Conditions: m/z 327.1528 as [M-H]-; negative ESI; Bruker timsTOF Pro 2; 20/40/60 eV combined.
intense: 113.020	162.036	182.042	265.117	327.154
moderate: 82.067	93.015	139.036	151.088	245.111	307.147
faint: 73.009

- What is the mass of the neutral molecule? 328.1598
- Formula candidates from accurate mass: C11H28N4O3S2 (-0.6 ppm), C16H22F2N2O3 (+0.7 ppm), C18H26ClFO2 (-1.4 ppm), C15H30Cl2O3 (+8.8 ppm); 42 CHNOPSFCl formulas within 10 ppm
- Formula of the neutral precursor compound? C16H22F2N2O3
- What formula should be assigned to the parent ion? C16H21F2N2O3-
- Write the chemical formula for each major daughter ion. 265.117 C14H15F2N2O-; 182.042 C9H6F2NO-; 162.036 C9H5FNO-; 113.020 C6H3F2-; 93.015 C6H2F-
- Neutral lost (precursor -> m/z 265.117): C2H6O2
- Structure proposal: CC(NC(=O)N1CCCC(OCCO)C1)c1cccc(F)c1F
